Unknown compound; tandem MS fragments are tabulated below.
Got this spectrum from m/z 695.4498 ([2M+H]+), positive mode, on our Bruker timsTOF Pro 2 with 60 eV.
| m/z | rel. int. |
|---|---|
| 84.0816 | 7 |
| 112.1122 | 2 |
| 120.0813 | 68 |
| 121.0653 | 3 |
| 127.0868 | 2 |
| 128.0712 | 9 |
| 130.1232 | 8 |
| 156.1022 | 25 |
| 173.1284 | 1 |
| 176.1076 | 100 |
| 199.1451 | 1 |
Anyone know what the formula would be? C19H29N3O3. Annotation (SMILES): CCOC1CCN(C(=O)NC(C)c2ccc(NC(=O)CC)cc2)CC1.
